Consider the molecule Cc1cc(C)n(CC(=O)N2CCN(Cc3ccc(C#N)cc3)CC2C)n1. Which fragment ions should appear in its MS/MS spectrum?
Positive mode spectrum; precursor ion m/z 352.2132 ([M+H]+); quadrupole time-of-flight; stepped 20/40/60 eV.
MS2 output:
<mz>352.214 109.077 137.072 216.150 116.050 82.065 224.118 68.050 180.114 79.055 97.077 171.093</mz>
<intensity>1.00 0.95 0.37 0.21 0.18 0.05 0.05 0.04 0.03 0.03 0.03 0.02</intensity>
